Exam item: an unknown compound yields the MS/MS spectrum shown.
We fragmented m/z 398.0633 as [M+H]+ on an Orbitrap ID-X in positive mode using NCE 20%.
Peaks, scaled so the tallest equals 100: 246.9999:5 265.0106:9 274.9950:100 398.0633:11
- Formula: C19H15N3O3S2
- Assigned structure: COc1ccccc1NC(=O)Cn1cnc2scc(-c3cccs3)c2c1=O
